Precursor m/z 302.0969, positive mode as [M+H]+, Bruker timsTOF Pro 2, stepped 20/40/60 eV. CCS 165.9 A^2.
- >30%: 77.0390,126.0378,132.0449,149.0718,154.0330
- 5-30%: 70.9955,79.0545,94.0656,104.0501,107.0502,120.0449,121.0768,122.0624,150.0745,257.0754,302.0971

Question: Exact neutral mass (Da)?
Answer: 301.0885
Question: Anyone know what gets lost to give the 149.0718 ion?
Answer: C7H7NOS
Question: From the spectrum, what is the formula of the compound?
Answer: C15H15N3O2S
Question: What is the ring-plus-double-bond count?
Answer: 10
Question: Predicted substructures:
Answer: benzene ring; thiazole
Question: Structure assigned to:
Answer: 5-[(2-ethyl-1,3-thiazol-4-yl)methyl]-3-(phenoxymethyl)-1,2,4-oxadiazole
Question: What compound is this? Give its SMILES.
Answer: CCc1nc(Cc2nc(COc3ccccc3)no2)cs1
